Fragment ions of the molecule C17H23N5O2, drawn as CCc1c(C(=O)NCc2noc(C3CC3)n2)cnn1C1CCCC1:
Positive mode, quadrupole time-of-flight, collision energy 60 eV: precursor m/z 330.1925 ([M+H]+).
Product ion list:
{68.051, 4.0}
{95.061, 18.8} <C5H7N2+>
{97.077, 2.1} <C5H9N2+>
{108.032, 10.7}
{123.056, 100.0} <C6H7N2O+>
CCS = 190.3
